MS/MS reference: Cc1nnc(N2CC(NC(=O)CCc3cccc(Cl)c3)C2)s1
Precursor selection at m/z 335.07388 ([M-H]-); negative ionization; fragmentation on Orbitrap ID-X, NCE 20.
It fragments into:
# Intense
335.07398 [C15H16ClN4OS-]
# Moderate
208.05280 [C11H11ClNO-]	182.03714 [C9H9ClNO-]	169.05464 [C6H9N4S-]	140.02821 [C5H6N3S-]	99.00165 [C3H3N2S-]	57.97509
# Faint
165.01090 [C9H6ClO-]	114.01265 [C3H4N3S-]	74.00639
